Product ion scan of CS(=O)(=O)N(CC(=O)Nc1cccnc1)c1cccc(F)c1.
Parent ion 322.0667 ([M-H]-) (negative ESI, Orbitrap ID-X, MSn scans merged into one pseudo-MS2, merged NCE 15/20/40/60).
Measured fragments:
mz,intensity,formula
60.9752,7,CHOS-
78.9853,7,CH3O2S-
93.0457,100,C5H5N2-
95.0302,20,C6H4F-
110.0411,11,C6H5FN-
228.0132,13,C9H7FNO3S-
242.0731,21,C13H9FN3O-
244.0886,54,C13H11FN3O-
